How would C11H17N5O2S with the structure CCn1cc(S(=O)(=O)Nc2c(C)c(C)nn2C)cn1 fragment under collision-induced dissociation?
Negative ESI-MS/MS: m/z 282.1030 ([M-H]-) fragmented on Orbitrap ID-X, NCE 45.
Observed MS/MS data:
|m/z|intensidade|
|:-:|:-:|
|282.1024|21|
|254.0710|6|
|226.0524|3|
|225.0444|3|
|186.0336|6|
|159.0227|31|
|158.0148|4|
|129.9837|9|
|124.0875|4|
|122.0719|11|
|120.0562|15|
|102.9729|3|
|95.0610|34|
|93.0453|4|
|72.0449|4|
|67.0296|36|
|66.0218|3|
|65.0140|14|
|63.9619|100|
